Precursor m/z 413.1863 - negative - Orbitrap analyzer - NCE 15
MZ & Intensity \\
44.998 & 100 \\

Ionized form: [M+HCOO]-
neutral_monoisotopic_mass: 368.1882
Suggest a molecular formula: C17H28N4O3S
Degree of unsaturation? 6
Any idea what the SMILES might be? CCn1cnc(S(=O)(=O)N2CCC(C(=O)N3CCC(C)CC3)CC2)c1
